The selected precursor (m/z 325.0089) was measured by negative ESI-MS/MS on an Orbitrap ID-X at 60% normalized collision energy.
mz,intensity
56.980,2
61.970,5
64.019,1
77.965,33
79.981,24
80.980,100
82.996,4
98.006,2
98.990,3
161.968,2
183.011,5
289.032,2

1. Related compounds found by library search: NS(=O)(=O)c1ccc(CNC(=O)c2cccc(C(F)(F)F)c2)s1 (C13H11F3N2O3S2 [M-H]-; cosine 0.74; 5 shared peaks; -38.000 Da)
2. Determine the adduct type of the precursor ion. [M+Cl]-
3. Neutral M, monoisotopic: 290.0395
4. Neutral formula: C10H14N2O4S2
5. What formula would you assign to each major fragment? 82.996 C4H3S-; 80.980 C4HS-; 79.981 H2NO2S-; 77.965 NO2S-; 61.970 NOS-
6. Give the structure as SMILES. CC1(NC(=O)c2csc(S(N)(=O)=O)c2)CCOC1
